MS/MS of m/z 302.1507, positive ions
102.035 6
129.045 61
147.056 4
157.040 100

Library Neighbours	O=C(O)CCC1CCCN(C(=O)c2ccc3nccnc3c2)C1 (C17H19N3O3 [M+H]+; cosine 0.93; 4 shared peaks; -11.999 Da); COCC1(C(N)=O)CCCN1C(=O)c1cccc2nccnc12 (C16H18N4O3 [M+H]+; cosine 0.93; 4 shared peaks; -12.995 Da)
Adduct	[M+H]+
Candidate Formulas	C16H19N3O3 (+2.6 ppm), C14H24NO4P (-2.9 ppm), C12H23F3NO2P (+5.2 ppm), C8H24ClN7OS (-5.8 ppm), C10H20N7O2P (+6.0 ppm); 30 CHNOPSFCl formulas within 10 ppm
Formula	C16H19N3O3
Fragments	157.040 C9H5N2O+; 129.045 C8H5N2+
Groups	amide, methoxy, benzene ring, pyrrolidine
Smiles	COCC1CC(OC)CN1C(=O)c1cccc2nccnc12
Instrument	Bruker timsTOF Pro 2
Collision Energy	40 eV
Ccs	167.1
